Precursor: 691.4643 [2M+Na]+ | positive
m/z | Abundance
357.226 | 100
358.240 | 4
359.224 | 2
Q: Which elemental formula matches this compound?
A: C18H30N4O2
Q: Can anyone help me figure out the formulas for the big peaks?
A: 357.226 C18H30N4NaO2+
Q: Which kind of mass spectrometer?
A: Bruker timsTOF Pro 2
Q: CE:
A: 60 eV
Q: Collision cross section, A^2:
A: 277.9
